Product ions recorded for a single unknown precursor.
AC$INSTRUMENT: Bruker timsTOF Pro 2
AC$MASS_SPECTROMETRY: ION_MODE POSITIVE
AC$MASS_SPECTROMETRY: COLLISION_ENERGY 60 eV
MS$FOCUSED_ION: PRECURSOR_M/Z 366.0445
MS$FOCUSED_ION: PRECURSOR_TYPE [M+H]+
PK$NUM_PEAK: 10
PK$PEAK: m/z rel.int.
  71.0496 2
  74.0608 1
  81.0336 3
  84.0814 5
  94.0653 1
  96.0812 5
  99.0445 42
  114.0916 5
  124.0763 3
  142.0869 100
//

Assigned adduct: [M+H]+. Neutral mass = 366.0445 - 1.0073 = 365.0372 Da.
The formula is C15H16BrN3O3 (-0.8 ppm, RDBE 9).
Here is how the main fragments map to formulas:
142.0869 C7H12NO2+, loss of C8H5BrN2O
124.0763 C7H10NO+, loss of C8H7BrN2O2
114.0916 C6H12NO+, loss of C9H5BrN2O2
99.0445 C5H7O2+, loss of C10H10BrN3O
96.0812 C6H10N+, loss of C9H7BrN2O3
84.0814 C5H10N+, loss of C10H7BrN2O3; tetrahydropyridinium (piperidine type)
Here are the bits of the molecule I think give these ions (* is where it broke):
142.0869 *CN1CCCC(C(=O)O)C1
124.0763 *CN1CCCC(C(*)=O)C1
114.0916 *C(=O)C1CCCN(*)C1
96.0812 *CN1CCCC(*)C1
Compound: C(c1nc(-c2cccc(Br)c2)no1)N1CCCC(C(=O)O)C1; Formula: C15H16BrN3O3
